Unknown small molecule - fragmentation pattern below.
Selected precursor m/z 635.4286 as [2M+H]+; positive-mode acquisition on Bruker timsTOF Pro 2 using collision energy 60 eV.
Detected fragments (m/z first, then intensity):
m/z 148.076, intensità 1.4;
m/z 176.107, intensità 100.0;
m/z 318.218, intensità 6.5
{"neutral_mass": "317.2103", "precursor_ion": "C36H55N6O4+", "fragments": "318.218 C18H28N3O2+; 176.107 C11H14NO+", "formula": "C18H27N3O2", "rdbe": "7", "groups": "amide; tertiary amine; aniline nitrogen; benzene ring; piperazine; morpholine", "name": "N,N-diethyl-4-{octahydropyrazino[2,1-c][1,4]oxazine-8-carbonyl}aniline", "smiles": "CCN(CC)c1ccc(C(=O)N2CCN3CCOCC3C2)cc1"}
